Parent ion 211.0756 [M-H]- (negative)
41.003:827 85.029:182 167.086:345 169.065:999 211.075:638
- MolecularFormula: C14H12O2
- Annotate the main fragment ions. 167.086 C13H11-
- Report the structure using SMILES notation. Oc1cc(O)cc(C=Cc2ccccc2)c1
- Compound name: Pinosylvin
- From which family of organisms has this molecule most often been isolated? Pinaceae
- Which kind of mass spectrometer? Orbitrap ID-X
- Which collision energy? NCE 45%
